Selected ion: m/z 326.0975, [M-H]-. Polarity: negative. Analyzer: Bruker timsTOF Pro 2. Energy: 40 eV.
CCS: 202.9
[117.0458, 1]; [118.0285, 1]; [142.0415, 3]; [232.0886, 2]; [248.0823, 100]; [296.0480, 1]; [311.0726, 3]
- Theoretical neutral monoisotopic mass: 327.1041
- Give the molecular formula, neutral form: C17H17N3O2S
- Rings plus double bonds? 11
- What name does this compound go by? N-[1-(4-methanesulfonylphenyl)ethyl]quinazolin-4-amine
- Report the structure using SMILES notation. CC(Nc1ncnc2ccccc12)c1ccc(S(C)(=O)=O)cc1
